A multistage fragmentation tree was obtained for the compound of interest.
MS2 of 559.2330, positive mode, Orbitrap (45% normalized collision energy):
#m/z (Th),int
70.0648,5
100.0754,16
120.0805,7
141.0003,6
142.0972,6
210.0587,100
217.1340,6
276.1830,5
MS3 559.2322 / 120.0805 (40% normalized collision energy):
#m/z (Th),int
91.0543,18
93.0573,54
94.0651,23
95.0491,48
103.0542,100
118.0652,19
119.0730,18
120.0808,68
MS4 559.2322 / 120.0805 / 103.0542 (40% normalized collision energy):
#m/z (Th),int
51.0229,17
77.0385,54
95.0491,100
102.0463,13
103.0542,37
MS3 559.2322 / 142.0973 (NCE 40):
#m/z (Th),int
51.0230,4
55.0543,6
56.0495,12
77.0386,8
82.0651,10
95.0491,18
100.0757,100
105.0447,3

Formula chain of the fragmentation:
C26H35N6O6S+, minus C18H25N5O6S gives C8H10N+, minus H3N gives C8H7+
C26H35N6O6S+, minus C20H23N3O5S gives C6H12N3O+
How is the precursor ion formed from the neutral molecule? [M+H]+
Chemical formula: C26H34N6O6S
Structure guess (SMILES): N1(S(=O)(=O)c2ccccc2)CCCC1C(=O)NC(Cc1ccc(NC(=O)CCCCN=C(N)N)cc1)C(=O)O
